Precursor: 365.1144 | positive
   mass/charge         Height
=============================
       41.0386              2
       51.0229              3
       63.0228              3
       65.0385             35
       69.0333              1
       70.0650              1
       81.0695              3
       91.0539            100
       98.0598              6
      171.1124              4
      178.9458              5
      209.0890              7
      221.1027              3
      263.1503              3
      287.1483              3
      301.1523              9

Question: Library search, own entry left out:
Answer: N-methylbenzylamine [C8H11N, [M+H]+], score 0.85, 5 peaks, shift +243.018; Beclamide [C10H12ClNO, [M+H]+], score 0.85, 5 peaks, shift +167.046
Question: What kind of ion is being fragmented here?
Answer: [M+H]+
Question: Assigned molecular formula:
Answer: C15H19F3N2O3S
Question: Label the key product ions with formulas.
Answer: 98.0598 C5H8NO+; 91.0539 C7H7+
Question: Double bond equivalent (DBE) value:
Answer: 6
Question: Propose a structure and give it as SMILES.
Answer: O=C(CCC(F)(F)F)N1CCN(S(=O)(=O)Cc2ccccc2)CC1
Question: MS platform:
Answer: Orbitrap ID-X, MSn scans merged into one pseudo-MS2
Question: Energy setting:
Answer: NCE 20/30/40/60 merged
